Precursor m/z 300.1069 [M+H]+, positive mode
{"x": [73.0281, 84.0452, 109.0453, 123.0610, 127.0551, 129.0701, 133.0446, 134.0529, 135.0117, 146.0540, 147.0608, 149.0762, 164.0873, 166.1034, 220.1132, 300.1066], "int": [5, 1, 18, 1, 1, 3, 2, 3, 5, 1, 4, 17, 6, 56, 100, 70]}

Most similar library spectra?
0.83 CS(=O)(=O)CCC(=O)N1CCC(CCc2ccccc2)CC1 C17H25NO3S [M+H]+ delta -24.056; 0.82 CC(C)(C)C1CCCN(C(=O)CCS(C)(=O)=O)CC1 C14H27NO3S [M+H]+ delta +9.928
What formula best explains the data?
C14H18FNO3S
State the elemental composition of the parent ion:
C14H19FNO3S+
Which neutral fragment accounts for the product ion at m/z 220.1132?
CH4O2S
Assigned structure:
CS(=O)(=O)CCC(=O)N1CCC(c2cccc(F)c2)C1
Proper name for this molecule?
1-[3-(3-fluorophenyl)pyrrolidin-1-yl]-3-methanesulfonylpropan-1-one
Which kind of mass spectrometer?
Bruker timsTOF Pro 2
CE:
20/40/60 eV combined
CCS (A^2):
168.8
